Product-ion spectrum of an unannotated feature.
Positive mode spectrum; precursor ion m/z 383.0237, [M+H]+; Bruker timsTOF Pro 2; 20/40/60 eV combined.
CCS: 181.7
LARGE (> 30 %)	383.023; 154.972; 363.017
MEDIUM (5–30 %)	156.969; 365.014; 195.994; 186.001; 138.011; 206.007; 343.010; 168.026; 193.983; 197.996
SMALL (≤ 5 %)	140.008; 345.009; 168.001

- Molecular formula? C17H10ClF3N2OS
- Structure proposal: O=C(Nc1ccccc1C(F)(F)F)c1cnc(-c2ccccc2Cl)s1
- Name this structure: 2-(2-chlorophenyl)-N-[2-(trifluoromethyl)phenyl]-1,3-thiazole-5-carboxamide
